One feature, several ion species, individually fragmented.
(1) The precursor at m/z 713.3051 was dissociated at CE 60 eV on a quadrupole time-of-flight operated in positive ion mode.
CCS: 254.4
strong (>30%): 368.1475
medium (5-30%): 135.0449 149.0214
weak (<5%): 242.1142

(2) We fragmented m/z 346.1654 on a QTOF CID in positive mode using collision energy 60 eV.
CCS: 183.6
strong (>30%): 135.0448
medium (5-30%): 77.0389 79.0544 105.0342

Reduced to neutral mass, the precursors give 345.1579 from 713.3051 as [2M+Na]+, 345.1581 from 346.1654 as [M+H]+.
Q: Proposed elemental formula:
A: C19H23NO5
Q: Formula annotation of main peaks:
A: from the [2M+Na]+ precursor, 368.1475 C19H23NNaO5+, 242.1142 C13H17NNaO2+, 149.0214 C6H6NaO3+, 135.0449 C8H7O2+
Q: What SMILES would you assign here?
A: O=C(O)C1CC(C(=O)N(Cc2ccc3c(c2)OCO3)C2CCCC2)C1
